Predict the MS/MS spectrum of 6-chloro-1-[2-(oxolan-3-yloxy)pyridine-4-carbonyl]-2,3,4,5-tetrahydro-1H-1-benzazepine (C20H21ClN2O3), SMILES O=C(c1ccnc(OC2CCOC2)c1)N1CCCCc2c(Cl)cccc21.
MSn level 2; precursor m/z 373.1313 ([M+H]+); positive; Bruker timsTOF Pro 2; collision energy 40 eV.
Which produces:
INTENSE (above 30% of base peak): 303.090. MODERATE (5-30%): 122.024, 180.058, 260.048, 261.079, 275.095. FAINT (below 5%): 71.049, 96.045, 233.048, 261.045, 285.079, 343.121, 373.131.
CCS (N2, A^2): 187.3
